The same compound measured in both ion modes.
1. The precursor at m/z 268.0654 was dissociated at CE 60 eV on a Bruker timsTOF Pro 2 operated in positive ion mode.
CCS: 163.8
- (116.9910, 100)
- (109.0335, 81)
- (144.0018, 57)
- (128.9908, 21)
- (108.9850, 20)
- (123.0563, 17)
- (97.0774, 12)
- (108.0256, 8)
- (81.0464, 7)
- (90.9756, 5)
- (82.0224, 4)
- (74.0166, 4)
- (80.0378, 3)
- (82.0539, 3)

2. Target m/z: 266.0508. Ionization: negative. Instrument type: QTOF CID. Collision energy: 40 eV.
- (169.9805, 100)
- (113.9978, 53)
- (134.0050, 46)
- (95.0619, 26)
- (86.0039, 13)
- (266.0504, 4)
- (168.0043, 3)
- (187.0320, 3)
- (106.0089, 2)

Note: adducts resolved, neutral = 267.0581 from 268.0654 as [M+H]+; 267.0581 from 266.0508 as [M-H]-.
- Elemental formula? C12H11ClFN3O
- Write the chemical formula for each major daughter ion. from the [M-H]- precursor, 134.0050 C7HFNO-; 95.0619 C5H7N2-; 86.0039 C6N-
- Structure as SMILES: c1(C(=O)Nc2ccc(F)c(Cl)c2)cc(C)nn1C
- Best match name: N-(3-chloro-4-fluorophenyl)-1,3-dimethyl-1H-pyrazole-5-carboxamide
